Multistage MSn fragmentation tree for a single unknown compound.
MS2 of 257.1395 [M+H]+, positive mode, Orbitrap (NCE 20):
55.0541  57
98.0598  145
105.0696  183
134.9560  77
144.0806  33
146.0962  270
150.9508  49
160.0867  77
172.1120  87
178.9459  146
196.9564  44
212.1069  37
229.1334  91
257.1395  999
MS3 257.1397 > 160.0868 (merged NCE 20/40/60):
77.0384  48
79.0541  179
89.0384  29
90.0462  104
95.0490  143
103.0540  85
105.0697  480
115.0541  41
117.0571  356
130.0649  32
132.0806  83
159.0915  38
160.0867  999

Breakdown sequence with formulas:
C14H17N4O+ -(C5H7NO)-> C9H10N3+
Question: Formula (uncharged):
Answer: C14H16N4O
Question: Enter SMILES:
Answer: Cc1ccc(-c2cn(CC3CNC(=O)C3)nn2)cc1
